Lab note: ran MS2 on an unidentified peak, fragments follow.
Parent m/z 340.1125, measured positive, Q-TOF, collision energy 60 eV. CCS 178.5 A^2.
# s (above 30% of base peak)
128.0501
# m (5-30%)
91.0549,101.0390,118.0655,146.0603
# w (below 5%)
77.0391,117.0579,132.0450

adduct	[M+H]+
formula	C18H17N3O2S
smiles	c1(C#N)c(NC(=O)C2CC(=O)Nc3ccccc32)sc(C)c1CC
